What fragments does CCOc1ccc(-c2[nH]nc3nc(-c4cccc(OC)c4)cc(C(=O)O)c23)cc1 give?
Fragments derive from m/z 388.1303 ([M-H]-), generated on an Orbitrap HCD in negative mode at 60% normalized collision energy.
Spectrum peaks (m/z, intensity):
[peak 143.0243 38; peak 182.0476 86; peak 197.0711 38; peak 208.0506 100; peak 299.0692 41; peak 300.0767 70; peak 314.0925 83; peak 315.1005 60]
